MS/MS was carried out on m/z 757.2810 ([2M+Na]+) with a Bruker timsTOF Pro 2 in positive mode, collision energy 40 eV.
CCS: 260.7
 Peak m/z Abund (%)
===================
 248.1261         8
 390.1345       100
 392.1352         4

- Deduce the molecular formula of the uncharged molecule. C18H25NO5S
- Suggested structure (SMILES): O=C(N1CCCC(CO)C1)C1(S(=O)(=O)c2ccccc2)CCOCC1
